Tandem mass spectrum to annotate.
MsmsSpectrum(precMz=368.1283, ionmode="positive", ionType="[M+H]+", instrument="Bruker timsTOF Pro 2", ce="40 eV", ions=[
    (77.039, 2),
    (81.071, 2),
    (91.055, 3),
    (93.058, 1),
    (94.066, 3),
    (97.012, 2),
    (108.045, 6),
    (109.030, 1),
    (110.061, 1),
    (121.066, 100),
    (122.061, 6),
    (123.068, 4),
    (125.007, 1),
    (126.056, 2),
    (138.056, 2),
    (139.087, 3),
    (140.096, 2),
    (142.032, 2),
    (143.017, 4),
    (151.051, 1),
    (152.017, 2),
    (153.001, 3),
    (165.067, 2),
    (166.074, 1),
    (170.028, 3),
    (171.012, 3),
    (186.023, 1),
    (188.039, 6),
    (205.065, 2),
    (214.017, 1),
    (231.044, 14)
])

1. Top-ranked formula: C16H21N3O5S
2. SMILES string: COc1ccc(CNC(=O)N2CC3(C2)C(C(N)=O)CCS3(=O)=O)cc1
3. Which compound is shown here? N2-[(4-methoxyphenyl)methyl]-5,5-dioxo-5lambda6-thia-2-azaspiro[3.4]octane-2,8-dicarboxamide
